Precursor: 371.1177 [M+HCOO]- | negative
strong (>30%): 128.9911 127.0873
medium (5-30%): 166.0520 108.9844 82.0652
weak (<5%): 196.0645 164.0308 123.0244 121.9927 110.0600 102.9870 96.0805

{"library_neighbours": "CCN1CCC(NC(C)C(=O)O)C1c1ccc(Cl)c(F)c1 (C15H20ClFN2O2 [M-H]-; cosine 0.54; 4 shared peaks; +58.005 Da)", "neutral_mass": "326.1197", "candidate_formulas": "C16H20ClFN2O2 (-0.7 ppm), C22H15FN2 (-7.4 ppm), C20H14N4O (+8.4 ppm), C11H20F2N4O3S (-9.0 ppm); 54 CHNOPSFCl formulas within 10 ppm", "formula": "C16H20ClFN2O2", "smiles": "C=CCNC(=O)C(C)NC1CCOC1c1ccc(Cl)c(F)c1", "instrument": "Bruker timsTOF Pro 2", "collision_energy": "40 eV", "ccs": "183.7"}
